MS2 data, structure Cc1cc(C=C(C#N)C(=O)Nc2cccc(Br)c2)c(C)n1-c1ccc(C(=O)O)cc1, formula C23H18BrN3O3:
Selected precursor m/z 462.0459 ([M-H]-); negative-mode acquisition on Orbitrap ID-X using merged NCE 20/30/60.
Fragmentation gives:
78.9184 (100), 145.0767 (17), 342.0230 (4), 418.0542 (77), 462.0436 (35)
